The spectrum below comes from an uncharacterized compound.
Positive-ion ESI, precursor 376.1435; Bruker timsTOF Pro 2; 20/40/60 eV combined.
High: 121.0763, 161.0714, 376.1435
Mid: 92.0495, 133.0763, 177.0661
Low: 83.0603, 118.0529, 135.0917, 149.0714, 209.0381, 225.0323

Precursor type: [M+H]+. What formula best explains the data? C17H21N5O3S. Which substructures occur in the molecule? sulfonamide, benzene ring, imidazole. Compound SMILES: Cn1c(=O)n(C)c2cc(S(=O)(=O)NCC3CCn4ccnc4C3)ccc21.
